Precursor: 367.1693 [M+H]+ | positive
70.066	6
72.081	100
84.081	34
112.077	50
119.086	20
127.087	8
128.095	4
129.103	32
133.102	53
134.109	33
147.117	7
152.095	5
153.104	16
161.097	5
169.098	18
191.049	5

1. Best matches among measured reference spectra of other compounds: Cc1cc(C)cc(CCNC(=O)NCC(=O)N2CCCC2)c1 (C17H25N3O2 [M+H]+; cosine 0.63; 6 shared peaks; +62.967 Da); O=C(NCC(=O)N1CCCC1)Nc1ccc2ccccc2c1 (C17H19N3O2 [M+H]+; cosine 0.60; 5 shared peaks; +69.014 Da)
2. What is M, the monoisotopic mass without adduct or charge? 366.1613
3. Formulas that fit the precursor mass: C12H25F3N2O7 (+1.7 ppm), C18H26N2O4S (+1.9 ppm), C20H27ClO4 (+6.1 ppm), C15H27ClF4O3 (+9.7 ppm); 77 CHNOPSFCl formulas within 10 ppm
4. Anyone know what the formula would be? C18H26N2O4S
5. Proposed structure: C1CCN(C(=O)CNC(=O)CS(=O)(=O)c2c(C)c(C)cc(C)c2C)C1
6. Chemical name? N-[2-oxo-2-(pyrrolidin-1-yl)ethyl]-2-(2,3,5,6-tetramethylbenzenesulfonyl)acetamide
7. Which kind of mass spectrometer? Bruker timsTOF Pro 2
8. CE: 40 eV
9. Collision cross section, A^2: 189.3
